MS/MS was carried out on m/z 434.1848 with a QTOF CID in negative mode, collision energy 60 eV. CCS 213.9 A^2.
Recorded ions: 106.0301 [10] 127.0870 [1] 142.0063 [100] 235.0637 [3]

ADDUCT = [M-H]-
CANDIDATE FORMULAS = C21H30N3O5P (-0.5 ppm), C22H30ClN3O4 (-0.9 ppm), C23H28ClF2N3O (+7.3 ppm); 143 CHNOPSFCl formulas within 10 ppm
FORMULA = C22H30ClN3O4
FRAGMENTS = 142.0063 C6H5ClNO-, 106.0301 C6H4NO-
GROUPS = amide; phenol; benzene ring; piperidine; aryl chloride
NAME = 1-(1-butanoylpiperidine-3-carbonyl)-N-(5-chloro-2-hydroxyphenyl)piperidine-4-carboxamide
SMILES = CCCC(=O)N1CCCC(C(=O)N2CCC(C(=O)Nc3cc(Cl)ccc3O)CC2)C1
